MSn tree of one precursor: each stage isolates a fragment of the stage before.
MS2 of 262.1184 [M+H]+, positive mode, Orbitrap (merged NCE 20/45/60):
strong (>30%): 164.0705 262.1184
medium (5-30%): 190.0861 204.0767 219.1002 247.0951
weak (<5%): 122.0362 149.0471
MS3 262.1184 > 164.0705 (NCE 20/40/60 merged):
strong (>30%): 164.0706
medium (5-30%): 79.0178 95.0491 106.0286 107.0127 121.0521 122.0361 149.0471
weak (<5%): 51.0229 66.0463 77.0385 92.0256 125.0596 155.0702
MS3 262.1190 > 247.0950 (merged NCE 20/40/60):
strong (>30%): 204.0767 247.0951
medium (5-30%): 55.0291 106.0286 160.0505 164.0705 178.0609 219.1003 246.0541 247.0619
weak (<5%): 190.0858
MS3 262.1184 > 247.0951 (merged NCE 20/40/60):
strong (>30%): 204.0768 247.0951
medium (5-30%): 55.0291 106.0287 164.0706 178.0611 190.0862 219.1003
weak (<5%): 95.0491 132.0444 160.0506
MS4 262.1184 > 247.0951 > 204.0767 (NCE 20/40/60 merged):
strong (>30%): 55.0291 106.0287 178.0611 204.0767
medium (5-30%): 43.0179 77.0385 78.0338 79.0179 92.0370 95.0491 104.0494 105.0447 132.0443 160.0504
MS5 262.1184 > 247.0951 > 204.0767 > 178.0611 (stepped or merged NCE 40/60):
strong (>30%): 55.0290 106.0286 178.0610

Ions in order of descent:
C13H16N3O3+ -(CH3)-> C12H13N3O3+ -(C2H3O)-> C10H10N3O2+ -(C2H2)-> C8H8N3O2+
1. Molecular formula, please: C13H15N3O3
2. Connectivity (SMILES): COc1cc(OC)cc(-c2nnc3n2CCOC3)c1
